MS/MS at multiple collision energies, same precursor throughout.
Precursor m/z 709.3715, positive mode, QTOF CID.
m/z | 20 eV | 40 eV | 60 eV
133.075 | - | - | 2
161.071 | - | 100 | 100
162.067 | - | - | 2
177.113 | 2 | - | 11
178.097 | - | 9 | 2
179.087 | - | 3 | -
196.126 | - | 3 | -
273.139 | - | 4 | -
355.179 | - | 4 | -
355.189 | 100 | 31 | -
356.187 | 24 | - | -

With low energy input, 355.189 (C18H23N6O2+) is the prominent product ion; with high energy input, 161.071 (C9H9N2O+) is.
Question: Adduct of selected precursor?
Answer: [2M+H]+
Question: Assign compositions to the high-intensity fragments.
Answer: 355.189 C18H23N6O2+; 161.071 C9H9N2O+
Question: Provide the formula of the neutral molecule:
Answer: C18H22N6O2
Question: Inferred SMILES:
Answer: Cn1cc(C2NC(=O)CCC2NC(=O)c2ccc(NC3CC3)nc2)cn1
